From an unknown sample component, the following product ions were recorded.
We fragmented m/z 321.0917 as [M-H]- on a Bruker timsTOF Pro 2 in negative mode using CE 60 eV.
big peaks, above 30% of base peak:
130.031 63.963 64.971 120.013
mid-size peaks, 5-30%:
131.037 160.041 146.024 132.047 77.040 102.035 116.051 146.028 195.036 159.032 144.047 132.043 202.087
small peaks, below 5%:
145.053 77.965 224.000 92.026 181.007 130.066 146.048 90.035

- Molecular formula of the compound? C15H18N2O4S
- Connectivity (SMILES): C=CCNS(=O)(=O)c1cccc(C(=O)N2C3COCC2C3)c1
